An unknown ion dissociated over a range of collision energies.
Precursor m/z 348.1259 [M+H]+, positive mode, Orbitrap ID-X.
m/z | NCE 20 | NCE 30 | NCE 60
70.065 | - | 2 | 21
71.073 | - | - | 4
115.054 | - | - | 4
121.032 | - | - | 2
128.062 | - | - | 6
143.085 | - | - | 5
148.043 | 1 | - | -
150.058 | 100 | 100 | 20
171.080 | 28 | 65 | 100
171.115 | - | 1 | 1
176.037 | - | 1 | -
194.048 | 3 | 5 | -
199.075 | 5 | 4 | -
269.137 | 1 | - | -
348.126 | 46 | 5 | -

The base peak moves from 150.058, C5H12NO2S+, at the lowest energy to 171.080, C12H11O+, at the highest.
Formula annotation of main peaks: 171.080 C12H11O+; 150.058 C5H12NO2S+; 70.065 C4H8N+. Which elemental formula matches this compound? C18H21NO4S. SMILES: CS(=O)(=O)C1CCN(C(=O)Cc2coc3cc4c(cc23)CCC4)C1.
